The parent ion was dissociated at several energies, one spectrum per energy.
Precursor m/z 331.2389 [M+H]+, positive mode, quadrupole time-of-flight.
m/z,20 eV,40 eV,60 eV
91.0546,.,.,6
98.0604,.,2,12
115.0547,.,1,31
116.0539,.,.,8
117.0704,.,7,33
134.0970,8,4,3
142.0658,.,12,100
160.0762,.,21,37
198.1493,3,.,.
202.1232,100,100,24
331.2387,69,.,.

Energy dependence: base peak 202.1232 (C13H16NO+) at low CE -> 142.0658 (C10H8N+) at high CE.
Question: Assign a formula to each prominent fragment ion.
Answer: 202.1232 C13H16NO+; 160.0762 C10H10NO+; 142.0658 C10H8N+; 117.0704 C9H9+; 115.0547 C9H7+; 98.0604 C5H8NO+
Question: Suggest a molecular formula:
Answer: C20H30N2O2
Question: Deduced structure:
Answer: CC1CC(NCCCC(=O)N2CCc3ccccc3C2)CC(C)O1
